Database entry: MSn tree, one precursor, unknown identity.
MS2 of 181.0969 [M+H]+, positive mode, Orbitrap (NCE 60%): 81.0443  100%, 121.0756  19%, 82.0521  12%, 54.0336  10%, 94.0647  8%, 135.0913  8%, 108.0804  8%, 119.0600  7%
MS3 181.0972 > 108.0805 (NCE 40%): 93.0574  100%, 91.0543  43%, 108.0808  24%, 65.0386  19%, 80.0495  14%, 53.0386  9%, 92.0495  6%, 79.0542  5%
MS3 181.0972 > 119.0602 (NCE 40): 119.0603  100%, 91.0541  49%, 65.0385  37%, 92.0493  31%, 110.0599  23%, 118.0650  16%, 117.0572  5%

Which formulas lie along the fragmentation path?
C9H13N2O2+ -(C2H6O2)-> C7H7N2+
{"formula": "C9H12N2O2", "smiles": "C1c2cncn2CCC1CC(=O)O"}
